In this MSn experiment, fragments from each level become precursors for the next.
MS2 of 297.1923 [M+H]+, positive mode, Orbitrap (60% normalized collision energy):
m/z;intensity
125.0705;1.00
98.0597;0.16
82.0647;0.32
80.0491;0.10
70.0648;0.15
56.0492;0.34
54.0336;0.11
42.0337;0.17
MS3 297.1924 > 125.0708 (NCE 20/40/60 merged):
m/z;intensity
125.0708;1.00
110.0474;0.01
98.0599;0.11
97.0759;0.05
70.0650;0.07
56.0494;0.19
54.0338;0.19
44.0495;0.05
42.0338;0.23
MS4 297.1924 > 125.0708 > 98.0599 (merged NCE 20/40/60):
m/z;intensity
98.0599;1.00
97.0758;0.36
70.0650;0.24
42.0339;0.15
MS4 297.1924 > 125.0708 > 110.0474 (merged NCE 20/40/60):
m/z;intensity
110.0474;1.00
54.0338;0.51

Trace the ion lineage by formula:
C14H25N4O3+ -(C8H16N2O2)-> C6H9N2O+ -(CHN)-> C5H8NO+
C14H25N4O3+ -(C8H16N2O2)-> C6H9N2O+ -(CH3)-> C5H6N2O+
formula: C14H24N4O3
smiles: CON1CCC(CC(=O)NC(C)c2nn(C)cc2O)CC1
